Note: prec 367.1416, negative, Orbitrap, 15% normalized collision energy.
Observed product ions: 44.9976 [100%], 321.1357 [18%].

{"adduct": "[M+HCOO]-", "formula": "C18H18N4O2", "smiles": "COc1ccc(C(=O)NCc2cncc(-c3cnn(C)c3)c2)cc1"}
